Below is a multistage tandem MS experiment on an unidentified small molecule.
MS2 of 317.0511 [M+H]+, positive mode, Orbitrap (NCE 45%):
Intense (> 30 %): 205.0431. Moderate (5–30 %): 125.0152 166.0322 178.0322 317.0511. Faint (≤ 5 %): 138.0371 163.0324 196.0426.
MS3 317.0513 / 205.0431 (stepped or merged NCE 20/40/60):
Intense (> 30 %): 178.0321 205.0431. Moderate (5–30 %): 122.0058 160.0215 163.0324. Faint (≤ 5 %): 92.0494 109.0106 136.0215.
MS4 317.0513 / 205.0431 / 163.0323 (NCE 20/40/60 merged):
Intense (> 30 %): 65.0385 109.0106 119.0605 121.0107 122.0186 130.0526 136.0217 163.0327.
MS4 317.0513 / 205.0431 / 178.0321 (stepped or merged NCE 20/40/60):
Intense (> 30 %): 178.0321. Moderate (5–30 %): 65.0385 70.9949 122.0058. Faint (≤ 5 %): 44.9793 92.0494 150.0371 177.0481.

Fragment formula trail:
C16H14ClN2OS+, minus C6H5Cl gives C10H9N2OS+, minus C2H2O gives C8H7N2S+
C16H14ClN2OS+, minus C6H5Cl gives C10H9N2OS+, minus CHN gives C9H8NOS+
Top-ranked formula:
C16H13ClN2OS
Compound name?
2-(4-chlorobenzyl)-3,5,6,7-tetrahydro-4H-cyclopenta[4,5]thieno[2,3-d]pyrimidin-4-one
Q: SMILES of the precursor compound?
O=c1[nH]c(Cc2ccc(Cl)cc2)nc2sc3c(c12)CCC3
